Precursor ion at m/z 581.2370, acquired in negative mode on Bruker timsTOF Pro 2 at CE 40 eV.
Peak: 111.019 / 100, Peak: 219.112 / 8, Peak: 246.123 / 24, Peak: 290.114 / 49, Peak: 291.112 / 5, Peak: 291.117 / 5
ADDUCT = [2M-H]-
FORMULA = C14H17N3O4
FRAGMENTS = 290.114 C14H16N3O4-; 111.019 C4H3N2O2-
SMILES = CC(C)c1ccoc1C(=O)NCCn1cnc(C(=O)O)c1
